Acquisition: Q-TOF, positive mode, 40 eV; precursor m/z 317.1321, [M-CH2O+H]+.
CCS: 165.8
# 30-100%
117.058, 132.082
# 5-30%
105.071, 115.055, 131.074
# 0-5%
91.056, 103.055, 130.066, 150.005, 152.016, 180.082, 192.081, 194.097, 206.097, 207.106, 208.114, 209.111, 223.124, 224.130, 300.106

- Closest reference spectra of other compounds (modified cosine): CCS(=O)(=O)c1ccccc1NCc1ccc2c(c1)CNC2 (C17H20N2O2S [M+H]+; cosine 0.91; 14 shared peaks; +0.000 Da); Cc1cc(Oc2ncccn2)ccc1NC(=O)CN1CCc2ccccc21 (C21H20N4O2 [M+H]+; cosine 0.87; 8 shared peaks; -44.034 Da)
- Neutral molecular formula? C18H22N2O3S
- Assigned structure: COc1ccc(C)cc1S(=O)(=O)N1CCC(c2ccncc2)CC1
